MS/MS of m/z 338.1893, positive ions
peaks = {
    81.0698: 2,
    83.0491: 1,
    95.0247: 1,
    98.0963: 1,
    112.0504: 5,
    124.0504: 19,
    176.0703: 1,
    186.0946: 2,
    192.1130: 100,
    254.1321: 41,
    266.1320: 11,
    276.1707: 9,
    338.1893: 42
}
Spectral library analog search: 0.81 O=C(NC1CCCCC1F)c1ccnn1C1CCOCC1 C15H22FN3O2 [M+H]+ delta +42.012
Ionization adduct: [M+H]+
Molecule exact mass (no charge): 337.1824
Which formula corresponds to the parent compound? C17H27N3O2S
Annotate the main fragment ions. 254.1321 C12H20N3OS+; 192.1130 C10H14N3O+; 124.0504 C5H6N3O+
What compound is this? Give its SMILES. CCSC1CCCCN(C(=O)c2ccn(C3CCOCC3)n2)C1
Instrument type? Orbitrap ID-X
Collision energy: 20% (normalized)
